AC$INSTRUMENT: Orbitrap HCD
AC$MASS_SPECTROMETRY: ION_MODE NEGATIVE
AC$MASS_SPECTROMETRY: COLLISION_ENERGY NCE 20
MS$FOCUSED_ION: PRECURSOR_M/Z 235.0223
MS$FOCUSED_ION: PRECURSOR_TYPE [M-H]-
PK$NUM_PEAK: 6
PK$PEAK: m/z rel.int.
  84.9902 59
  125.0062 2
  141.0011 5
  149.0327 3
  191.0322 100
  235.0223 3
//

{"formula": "C9H7F3O4", "smiles": "O=C(O)C(O)c1cccc(OC(F)(F)F)c1"}
